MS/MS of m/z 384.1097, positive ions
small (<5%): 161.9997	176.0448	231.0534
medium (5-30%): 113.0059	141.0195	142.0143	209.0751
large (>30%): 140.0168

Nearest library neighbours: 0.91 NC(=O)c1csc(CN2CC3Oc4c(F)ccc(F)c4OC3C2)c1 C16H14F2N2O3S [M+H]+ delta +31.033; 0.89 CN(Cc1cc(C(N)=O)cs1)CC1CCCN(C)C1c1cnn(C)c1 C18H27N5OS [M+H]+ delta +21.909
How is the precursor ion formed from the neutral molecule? [M+Na]+
Which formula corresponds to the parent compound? C16H19N5O3S
Which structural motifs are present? amide, tertiary amine, pyrrolidine, thiophene
Proposed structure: c1c(C(N)=O)csc1CN1CCCC1c1nc(C(=O)NC2CC2)no1
Q: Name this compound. 5-{1-[(4-carbamoylthiophen-2-yl)methyl]pyrrolidin-2-yl}-N-cyclopropyl-1,2,4-oxadiazole-3-carboxamide
MS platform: Bruker timsTOF Pro 2
CE: 40 eV
Collision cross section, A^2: 184.4
